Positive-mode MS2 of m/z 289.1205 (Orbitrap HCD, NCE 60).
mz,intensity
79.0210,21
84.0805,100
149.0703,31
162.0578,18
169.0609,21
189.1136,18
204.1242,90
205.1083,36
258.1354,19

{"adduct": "[M+H-H2O]+", "formula": "C12H22N2O5S", "diagnostic_ions": "84.0805 = tetrahydropyridinium (piperidine type)", "rdbe": "3", "smiles": "CCCN(CC(=O)O)C(=O)C1CCN(S(C)(=O)=O)CC1"}
